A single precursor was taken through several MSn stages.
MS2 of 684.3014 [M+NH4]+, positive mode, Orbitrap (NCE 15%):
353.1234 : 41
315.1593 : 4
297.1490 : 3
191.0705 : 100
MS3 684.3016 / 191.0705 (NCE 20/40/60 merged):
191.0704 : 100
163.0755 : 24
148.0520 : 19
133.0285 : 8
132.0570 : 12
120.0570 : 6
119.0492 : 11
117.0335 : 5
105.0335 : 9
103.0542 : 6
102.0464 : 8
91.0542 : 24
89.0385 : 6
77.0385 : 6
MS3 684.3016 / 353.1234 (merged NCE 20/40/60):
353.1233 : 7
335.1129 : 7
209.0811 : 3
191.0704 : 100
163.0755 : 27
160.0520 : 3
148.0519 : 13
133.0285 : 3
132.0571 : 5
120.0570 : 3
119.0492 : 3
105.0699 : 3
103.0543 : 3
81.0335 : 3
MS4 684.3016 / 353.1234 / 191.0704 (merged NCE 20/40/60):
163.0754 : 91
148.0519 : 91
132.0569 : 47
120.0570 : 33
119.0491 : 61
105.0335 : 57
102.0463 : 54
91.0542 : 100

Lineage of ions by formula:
C36H46NO12+, minus C25H35NO9 gives C11H11O3+
C36H46NO12+, minus C19H25NO4 gives C17H21O8+, minus C6H10O5 gives C11H11O3+
Question: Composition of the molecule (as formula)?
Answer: C36H42O12
Question: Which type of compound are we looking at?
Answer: Phenylpropanoids and polyketides > Diarylheptanoids > Linear diarylheptanoids
Question: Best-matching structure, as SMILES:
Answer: COc1ccc(C=CC(=O)OCC2OC(OC(CCc3ccc(O)cc3)CC(=O)CCc3ccc(O)cc3)C(O)C(O)C2O)cc1OC
